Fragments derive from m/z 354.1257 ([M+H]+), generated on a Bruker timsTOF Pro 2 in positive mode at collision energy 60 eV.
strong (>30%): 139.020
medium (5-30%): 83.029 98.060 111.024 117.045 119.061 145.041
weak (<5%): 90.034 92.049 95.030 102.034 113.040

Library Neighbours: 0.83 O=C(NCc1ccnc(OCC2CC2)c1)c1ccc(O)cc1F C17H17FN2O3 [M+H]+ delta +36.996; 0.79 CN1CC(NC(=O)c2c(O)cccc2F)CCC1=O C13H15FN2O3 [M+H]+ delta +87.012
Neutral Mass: 353.1176
Formula: C19H16FN3O3
Fragments: 139.020 C7H4FO2+, 111.024 C6H4FO+, 83.029 C5H4F+
Smiles: CCc1cc(=O)[nH]c(-c2cccc(NC(=O)c3ccc(O)cc3F)c2)n1
